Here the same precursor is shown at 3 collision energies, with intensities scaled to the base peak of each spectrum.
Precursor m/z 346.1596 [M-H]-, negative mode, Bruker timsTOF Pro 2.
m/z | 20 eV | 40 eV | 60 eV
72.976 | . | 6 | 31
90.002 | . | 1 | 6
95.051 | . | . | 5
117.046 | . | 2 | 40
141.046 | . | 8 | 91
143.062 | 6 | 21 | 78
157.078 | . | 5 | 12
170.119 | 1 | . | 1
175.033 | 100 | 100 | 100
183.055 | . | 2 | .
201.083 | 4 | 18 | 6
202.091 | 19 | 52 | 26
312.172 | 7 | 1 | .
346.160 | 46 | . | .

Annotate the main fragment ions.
202.091 C9H16NO2S-, 201.083 C9H15NO2S-, 175.033 C9H7N2S-, 143.062 C9H7N2-, 117.046 C7H5N2-, 72.976 C2HOS-
Molecular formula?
C18H25N3O2S
Common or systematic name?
2-{[1-(1H-1,3-benzodiazol-2-yl)ethyl]sulfanyl}-N-[(1-hydroxycyclohexyl)methyl]acetamide
SMILES:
CC(SCC(=O)NCC1(O)CCCCC1)c1nc2ccccc2[nH]1
